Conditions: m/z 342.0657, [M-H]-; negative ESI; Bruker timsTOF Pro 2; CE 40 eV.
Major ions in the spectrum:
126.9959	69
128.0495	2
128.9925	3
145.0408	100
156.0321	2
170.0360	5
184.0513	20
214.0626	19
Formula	C17H14ClN3O3
Smiles	O=C(NCCOc1ccc(Cl)cc1)c1n[nH]c(=O)c2ccccc12
